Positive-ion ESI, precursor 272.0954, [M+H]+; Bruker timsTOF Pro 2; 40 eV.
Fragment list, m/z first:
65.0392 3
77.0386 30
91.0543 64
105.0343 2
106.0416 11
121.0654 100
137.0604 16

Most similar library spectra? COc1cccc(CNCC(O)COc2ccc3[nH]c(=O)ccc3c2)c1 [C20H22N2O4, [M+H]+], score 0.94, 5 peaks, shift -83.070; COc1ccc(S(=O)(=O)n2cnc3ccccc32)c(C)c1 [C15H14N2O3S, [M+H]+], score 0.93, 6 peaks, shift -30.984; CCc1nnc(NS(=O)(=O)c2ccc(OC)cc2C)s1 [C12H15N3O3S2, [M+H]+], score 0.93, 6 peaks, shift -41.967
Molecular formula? C12H17NO4S
What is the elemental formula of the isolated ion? C12H18NO4S+
Structure, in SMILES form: COc1cc(C)ccc1S(=O)(=O)N1CCOCC1
